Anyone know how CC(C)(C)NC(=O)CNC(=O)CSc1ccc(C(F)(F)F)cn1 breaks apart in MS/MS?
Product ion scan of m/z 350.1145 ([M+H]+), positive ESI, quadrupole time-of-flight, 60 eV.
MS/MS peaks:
masses = { 126.0158,146.0219,148.0377,172.0034,192.0096,220.0048 };
heights = { 4,47,4,2,100,3 };
